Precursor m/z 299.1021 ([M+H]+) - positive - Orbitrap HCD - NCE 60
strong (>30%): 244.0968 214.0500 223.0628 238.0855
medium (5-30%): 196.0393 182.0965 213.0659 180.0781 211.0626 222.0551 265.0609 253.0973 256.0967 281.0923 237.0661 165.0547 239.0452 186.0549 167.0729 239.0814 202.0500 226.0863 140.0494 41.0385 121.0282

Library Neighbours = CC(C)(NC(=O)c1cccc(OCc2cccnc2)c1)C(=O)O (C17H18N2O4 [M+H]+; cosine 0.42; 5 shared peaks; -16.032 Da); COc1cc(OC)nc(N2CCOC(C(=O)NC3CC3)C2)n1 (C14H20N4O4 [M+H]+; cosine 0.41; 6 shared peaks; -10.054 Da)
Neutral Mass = 298.0954
Formula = C16H14N2O4
Precursor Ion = C16H15N2O4+
Fragments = 238.0855 C15H12NO2+, 223.0628 C14H9NO2+, 214.0500 C12H8NO3+, 213.0659 C12H9N2O2+, 196.0393 C12H6NO2+
Class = Organoheterocyclic compounds > Benzopyrans > 1-benzopyrans
Name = amlexanox
Smiles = CC(C)c1ccc2oc3nc(N)c(C(=O)O)cc3c(=O)c2c1
